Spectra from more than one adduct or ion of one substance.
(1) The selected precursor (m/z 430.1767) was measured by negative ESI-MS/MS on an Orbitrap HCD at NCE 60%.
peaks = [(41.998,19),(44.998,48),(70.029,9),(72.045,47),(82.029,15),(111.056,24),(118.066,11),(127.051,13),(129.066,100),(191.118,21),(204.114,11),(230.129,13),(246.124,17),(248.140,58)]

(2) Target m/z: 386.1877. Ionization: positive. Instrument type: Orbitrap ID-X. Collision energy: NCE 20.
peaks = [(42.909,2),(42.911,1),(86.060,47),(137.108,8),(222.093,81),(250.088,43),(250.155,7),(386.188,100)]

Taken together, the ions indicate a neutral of 385.1785 from 430.1767 as [M+HCOO]-, 385.1804 from 386.1877 as [M+H]+.
Which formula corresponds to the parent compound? C21H24FN3O3. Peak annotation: from the [M+H]+ precursor, 250.155 C13H20N3O2+, 250.088 C13H13FNO3+, 222.093 C12H13FNO2+, 137.108 C8H13N2+, 86.060 C4H8NO+. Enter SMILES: CCc1cnccc1CNC(=O)C1CC(O)CN1C(=O)Cc1ccccc1F.
